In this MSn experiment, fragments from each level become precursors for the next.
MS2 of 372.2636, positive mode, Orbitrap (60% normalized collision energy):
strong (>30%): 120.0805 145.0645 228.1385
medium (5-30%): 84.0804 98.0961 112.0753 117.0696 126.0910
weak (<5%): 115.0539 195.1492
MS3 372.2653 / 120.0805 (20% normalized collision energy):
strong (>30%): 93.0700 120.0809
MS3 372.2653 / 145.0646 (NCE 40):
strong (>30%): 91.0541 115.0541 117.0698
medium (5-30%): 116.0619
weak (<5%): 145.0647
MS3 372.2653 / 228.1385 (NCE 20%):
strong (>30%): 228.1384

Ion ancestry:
C22H34N3O2+, minus C14H24N2O2 gives C8H10N+
C22H34N3O2+, minus C12H25N3O gives C10H9O+
C22H34N3O2+, minus C7H16N2O gives C15H18NO+
Precursor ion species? [M+H]+
What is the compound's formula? C22H33N3O2
Canonical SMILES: CC(=O)NC(CC(=O)N1CCCC1CN1CCCCC1)c1ccc(C)cc1
